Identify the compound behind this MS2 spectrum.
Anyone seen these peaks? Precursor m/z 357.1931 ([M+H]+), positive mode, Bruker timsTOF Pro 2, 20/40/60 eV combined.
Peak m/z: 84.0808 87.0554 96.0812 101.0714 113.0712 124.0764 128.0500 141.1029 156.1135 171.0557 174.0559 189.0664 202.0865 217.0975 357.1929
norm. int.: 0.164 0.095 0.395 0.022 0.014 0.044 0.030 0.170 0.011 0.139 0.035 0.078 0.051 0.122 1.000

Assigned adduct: [M+H]+. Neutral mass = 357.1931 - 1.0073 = 356.1858 Da.
Formula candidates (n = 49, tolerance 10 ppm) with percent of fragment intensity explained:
C12H24N10OS +0.8 ppm, 90%
C19H24N4O3 +2.8 ppm, 100%
C13H25N8O2P +5.7 ppm, 90%
C14H22F2N8O -7.4 ppm, 92%
m/z 174.0559 unexplained by C14H22F2N8O; explained by C19H24N4O3 as C10H8NO2+.
Fragment-based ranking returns C19H24N4O3; error = +2.8 ppm, RDBE = 10.
Explaining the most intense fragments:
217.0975 C12H13N2O2+, loss of C7H12N2O
202.0865 C12H12NO2+, loss of C7H13N3O
189.0664 C10H9N2O2+, loss of C9H16N2O
171.0557 C10H7N2O+, loss of C9H18N2O2
141.1029 C7H13N2O+, loss of C12H12N2O2
124.0764 C7H10NO+, loss of C12H15N3O2
96.0812 C6H10N+, loss of C13H15N3O3
87.0554 C3H7N2O+, loss of C16H18N2O2
84.0808 C5H10N+, loss of C14H15N3O3; tetrahydropyridinium (piperidine type)
Substructure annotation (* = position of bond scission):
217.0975 *Nc1c(C(=O)OCC)cnc2ccccc12
202.0865 *c1c(C(=O)OCC)cnc2ccccc12
189.0664 *Nc1c(C(=O)O*)cnc2ccccc12
171.0557 *Nc1c(C(*)=O)cnc2ccccc12
Hence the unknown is c1ccc2ncc(C(=O)OCC)c(NC3CCN(CC(N)=O)CC3)c2c1, corresponding to C19H24N4O3.
